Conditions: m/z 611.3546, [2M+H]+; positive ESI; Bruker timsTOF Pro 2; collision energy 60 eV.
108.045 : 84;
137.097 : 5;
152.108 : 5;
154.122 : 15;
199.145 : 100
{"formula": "C16H23N3O3", "groups": "amide, piperidine", "smiles": "Cc1[nH]ccc1C(=O)N1CCC(C2CCC(C(N)=O)O2)CC1"}
